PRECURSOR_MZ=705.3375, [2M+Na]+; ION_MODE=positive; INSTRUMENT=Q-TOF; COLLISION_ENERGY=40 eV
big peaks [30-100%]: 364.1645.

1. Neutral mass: 341.1739
2. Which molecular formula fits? C19H23N3O3
3. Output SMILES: CN(Cc1ccon1)C(=O)C1(C)CCCN(C(=O)c2ccccc2)C1
